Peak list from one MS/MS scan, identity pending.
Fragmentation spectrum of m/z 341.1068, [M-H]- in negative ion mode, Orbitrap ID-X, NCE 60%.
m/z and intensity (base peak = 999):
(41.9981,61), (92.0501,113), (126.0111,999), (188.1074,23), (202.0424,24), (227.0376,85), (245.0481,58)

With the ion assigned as [M-H]-, the free molecule has mass 341.1068 + 1.0073 = 342.1141.
37 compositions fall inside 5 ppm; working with C19H19ClN2O2 (+1.7 ppm; RDBE 11).
Candidate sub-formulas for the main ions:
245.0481 C13H10ClN2O-, loss of C6H8O
227.0376 C13H8ClN2-, loss of C6H10O2
126.0111 C6H5ClN-, loss of C13H13NO2
92.0501 C6H6N-, loss of C13H12ClNO2
41.9981 CNO-, loss of C18H18ClNO; cyanate
Substructure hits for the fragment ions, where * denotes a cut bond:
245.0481 *Nc1ccccc1C(=O)Nc1ccc(Cl)cc1
126.0111 *Nc1ccc(Cl)cc1
Structure: O=C(Nc1ccc(Cl)cc1)c1ccccc1NC(=O)C1CCCC1 (C19H19ClN2O2).
